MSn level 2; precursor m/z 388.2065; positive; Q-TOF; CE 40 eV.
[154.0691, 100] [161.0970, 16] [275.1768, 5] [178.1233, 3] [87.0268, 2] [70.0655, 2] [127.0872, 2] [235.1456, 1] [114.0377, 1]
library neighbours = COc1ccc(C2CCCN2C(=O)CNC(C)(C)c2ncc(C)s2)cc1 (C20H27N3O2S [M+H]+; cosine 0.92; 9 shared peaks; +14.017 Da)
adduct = [M+H]+
formula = C21H29N3O2S
fragments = 275.1768 C16H23N2O2+; 161.0970 C11H13O+; 154.0691 C8H12NS+
smiles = COc1ccc(C2CCCN2C(=O)CNC(C)(C)c2nc(C)c(C)s2)cc1
